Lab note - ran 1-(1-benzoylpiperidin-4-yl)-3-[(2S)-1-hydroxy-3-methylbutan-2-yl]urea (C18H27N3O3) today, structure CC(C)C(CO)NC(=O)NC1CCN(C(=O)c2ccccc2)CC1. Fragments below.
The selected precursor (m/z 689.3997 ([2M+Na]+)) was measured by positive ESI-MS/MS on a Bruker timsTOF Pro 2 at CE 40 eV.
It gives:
high (> 30 %):
356.195 [C18H27N3NaO3+]
mid (5–30 %):
253.095 [C13H14N2NaO2+]
low (≤ 5 %):
126.088 [C5H13NNaO+] 253.100
